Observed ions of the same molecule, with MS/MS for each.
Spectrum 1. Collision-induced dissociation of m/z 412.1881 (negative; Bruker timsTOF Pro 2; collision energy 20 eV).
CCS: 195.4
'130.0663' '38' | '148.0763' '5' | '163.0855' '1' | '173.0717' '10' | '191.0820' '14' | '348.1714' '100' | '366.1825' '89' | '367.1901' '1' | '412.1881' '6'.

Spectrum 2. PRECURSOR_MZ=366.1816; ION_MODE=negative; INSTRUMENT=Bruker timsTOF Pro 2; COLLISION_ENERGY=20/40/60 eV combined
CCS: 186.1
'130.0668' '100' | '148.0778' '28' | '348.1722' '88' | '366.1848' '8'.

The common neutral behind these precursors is 367.1899 from 412.1881 as [M+HCOO]-; 367.1889 from 366.1816 as [M-H]-.
Formula: C21H25N3O3
Fragments: from the [M-H]- precursor, 348.1722 C21H22N3O2-, 148.0778 C9H10NO-, 130.0668 C9H8N-
Smiles: CN(C)C(=O)c1cccc(CCNC(=O)NC2c3ccccc3CC2O)c1
